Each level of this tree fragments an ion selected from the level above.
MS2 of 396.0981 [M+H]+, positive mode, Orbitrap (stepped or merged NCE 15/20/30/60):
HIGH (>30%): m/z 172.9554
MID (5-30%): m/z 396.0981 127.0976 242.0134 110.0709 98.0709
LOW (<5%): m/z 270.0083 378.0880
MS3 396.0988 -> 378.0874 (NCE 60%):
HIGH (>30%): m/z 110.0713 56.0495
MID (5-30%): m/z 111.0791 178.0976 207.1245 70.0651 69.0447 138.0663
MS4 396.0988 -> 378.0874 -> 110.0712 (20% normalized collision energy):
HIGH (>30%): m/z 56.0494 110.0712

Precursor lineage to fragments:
C17H20Cl2N5O2+ -(H2O)-> C17H18Cl2N5O+ -(C12H10Cl2N2O)-> C5H8N3+
1. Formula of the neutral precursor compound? C17H19Cl2N5O2
2. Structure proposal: Cc1nnc(CNC(=O)C2CCCN2C(=O)c2cc(Cl)ccc2Cl)n1C
